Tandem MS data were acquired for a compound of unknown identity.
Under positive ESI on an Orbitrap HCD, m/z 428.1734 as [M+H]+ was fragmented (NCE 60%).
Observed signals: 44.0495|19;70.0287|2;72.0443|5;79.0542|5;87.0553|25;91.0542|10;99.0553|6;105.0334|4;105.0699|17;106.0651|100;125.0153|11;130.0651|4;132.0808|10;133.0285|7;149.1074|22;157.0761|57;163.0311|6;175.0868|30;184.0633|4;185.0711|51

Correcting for [M+H]+, the parent compound comes out at 428.1734 - 1.0073 = 427.1661 Da.
Elemental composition C23H26ClN3O3 (-0.3 ppm, RDBE 12), picked from 74 formulas within 5 ppm.
Fragment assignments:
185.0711 C11H9N2O+, loss of C12H18ClNO2
175.0868 C10H11N2O+, loss of C13H16ClNO2
157.0761 C10H9N2+, loss of C13H18ClNO3
106.0651 C7H8N+, loss of C16H19ClN2O3
87.0553 C3H7N2O+, loss of C20H20ClNO2
Fragments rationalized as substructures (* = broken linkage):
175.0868 *N1CCNC(=O)C1c1ccccc1
This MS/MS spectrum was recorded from O=C1NCCN(C(=O)NCC2(c3cccc(Cl)c3)CCOCC2)C1c1ccccc1, which has the formula C23H26ClN3O3.
